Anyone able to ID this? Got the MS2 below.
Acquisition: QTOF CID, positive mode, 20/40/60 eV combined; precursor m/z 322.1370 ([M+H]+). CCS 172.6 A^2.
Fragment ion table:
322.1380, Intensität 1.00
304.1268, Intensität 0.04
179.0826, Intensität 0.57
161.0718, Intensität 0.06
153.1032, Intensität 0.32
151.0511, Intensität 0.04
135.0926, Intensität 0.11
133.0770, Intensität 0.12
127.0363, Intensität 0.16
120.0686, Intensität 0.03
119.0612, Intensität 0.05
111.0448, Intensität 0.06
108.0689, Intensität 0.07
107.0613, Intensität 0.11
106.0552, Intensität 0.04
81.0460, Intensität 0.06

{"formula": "C16H17F2N3O2", "rdbe": "9", "groups": "amide, benzene ring, imidazole, aryl fluoride", "smiles": "O=C(NCc1cc(F)ccc1F)C1CCCOC1c1ncc[nH]1"}
